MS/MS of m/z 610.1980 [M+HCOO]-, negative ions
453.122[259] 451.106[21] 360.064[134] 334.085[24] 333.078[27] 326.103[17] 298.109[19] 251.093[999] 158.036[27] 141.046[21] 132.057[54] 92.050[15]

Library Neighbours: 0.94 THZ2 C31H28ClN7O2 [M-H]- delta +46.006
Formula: C31H28ClN7O2
Smiles: CN(C)CC=CC(=O)Nc1ccc(C(=O)Nc2cccc(Nc3ncc(Cl)c(-c4c[nH]c5ccccc45)n3)c2)cc1
Name: THZ1
Instrument: Orbitrap ID-X
Collision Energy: 60% (normalized)
